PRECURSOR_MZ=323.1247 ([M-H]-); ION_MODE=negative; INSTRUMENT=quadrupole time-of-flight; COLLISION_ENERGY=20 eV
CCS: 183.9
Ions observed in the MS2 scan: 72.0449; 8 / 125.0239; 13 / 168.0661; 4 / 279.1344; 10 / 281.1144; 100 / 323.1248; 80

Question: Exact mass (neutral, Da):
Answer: 324.1321
Question: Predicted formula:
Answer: C15H20N2O6
Question: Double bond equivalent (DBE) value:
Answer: 7
Question: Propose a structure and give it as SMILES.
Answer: CC(=O)N(CC(=O)O)CC1CN(C(=O)c2ccoc2C)CCO1
Question: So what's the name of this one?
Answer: 2-(N-{[4-(2-methylfuran-3-carbonyl)morpholin-2-yl]methyl}acetamido)acetic acid
